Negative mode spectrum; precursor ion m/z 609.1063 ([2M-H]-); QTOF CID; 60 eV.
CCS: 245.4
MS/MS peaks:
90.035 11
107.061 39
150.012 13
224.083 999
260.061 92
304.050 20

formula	C14H12ClN3O3
fragments	224.083 C13H10N3O-, 107.061 C6H7N2-
smiles	O=C(O)c1cc(Cl)cc(NC(=O)c2cc(C3CC3)[nH]n2)c1
